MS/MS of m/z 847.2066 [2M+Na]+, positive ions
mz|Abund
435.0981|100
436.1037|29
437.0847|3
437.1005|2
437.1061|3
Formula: C21H20N2O5S
Precursor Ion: C42H40N4NaO10S2+
Instrument: Bruker timsTOF Pro 2
Collision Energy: 20 eV
Ccs: 265.9
